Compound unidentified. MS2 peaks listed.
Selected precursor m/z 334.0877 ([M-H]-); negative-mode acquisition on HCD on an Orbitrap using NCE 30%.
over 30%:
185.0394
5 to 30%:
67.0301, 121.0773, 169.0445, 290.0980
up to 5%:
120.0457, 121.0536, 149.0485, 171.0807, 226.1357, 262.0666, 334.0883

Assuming [M-H]-, subtracting the adduct gives 334.0877 + 1.0073 = 335.0950 Da for the neutral.
Candidates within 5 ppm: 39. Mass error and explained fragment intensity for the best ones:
C12H18FN3O5S -0.4 ppm, 96%
C15H17N3O4S +3.0 ppm, 100%
C14H19ClFNO5 +4.2 ppm, 89%
C13H14FN7OS -4.4 ppm, 89%
Note: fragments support C15H17N3O4S best. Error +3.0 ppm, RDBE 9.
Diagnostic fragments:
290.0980 C14H16N3O2S-, loss of carbon dioxide (CO2)
169.0445 C7H9N2OS-, loss of C8H7NO3
149.0485 C8H7NO2-, loss of C7H9N2O2S
121.0773 C7H9N2-, loss of C8H7NO4S
67.0301 C3H3N2-, loss of C12H13NO4S
Structure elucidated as CN(c1ccc(C(=O)O)cc1)S(=O)(=O)c1ccnn1C1CCC1; its formula is C15H17N3O4S.
